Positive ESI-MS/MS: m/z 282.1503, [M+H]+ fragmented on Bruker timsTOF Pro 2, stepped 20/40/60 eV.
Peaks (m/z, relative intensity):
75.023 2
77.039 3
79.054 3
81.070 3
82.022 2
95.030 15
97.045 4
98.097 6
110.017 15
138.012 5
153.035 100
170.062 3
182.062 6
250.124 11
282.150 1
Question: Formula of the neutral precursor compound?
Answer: C15H20FNO3
Question: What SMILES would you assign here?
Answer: c1cc(F)cc(C(=O)NCCC2(COC)CC2)c1OC
